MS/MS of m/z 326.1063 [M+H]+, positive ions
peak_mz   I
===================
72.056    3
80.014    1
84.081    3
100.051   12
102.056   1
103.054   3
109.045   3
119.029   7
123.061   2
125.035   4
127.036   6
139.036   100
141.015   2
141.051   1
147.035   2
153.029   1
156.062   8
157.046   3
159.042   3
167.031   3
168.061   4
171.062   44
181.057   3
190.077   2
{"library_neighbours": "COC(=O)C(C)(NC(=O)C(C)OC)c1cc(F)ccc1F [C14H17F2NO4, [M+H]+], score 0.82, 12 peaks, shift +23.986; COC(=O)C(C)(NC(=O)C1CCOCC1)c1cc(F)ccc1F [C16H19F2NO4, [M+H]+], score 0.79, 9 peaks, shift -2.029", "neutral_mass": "325.0986", "formula": "C13H13F2N5O3", "precursor_ion": "C13H14F2N5O3+", "smiles": "COC(=O)C(C)(NC(=O)Cn1cnnn1)c1cc(F)ccc1F", "instrument": "Bruker timsTOF Pro 2", "collision_energy": "40 eV", "ccs": "177.2"}
